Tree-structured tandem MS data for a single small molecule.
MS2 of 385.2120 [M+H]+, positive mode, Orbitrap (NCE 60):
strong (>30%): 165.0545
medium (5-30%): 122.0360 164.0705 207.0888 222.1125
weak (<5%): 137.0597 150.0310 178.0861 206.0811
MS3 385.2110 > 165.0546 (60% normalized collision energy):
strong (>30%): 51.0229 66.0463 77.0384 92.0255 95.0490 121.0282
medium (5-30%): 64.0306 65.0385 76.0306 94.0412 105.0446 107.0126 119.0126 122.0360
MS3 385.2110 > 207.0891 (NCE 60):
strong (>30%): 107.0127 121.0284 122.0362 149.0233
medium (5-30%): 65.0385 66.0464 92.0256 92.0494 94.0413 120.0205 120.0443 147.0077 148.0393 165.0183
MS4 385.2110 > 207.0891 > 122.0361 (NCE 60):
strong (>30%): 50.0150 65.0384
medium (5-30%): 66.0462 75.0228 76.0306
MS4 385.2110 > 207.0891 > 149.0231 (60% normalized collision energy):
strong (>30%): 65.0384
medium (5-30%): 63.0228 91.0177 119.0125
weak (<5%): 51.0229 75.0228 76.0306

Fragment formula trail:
C22H29N2O4+ -(C13H20N2O)-> C9H9O3+
C22H29N2O4+ -(C11H16NO)-> C11H13NO3+ -(C4H7NO)-> C7H6O2+
C22H29N2O4+ -(C11H16NO)-> C11H13NO3+ -(C3H8N)-> C8H5O3+
Q: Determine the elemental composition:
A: C22H28N2O4
Q: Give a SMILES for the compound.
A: C(CNC(=O)c1cccc(OC)c1OC)CN1CCOC(c2ccccc2)C1
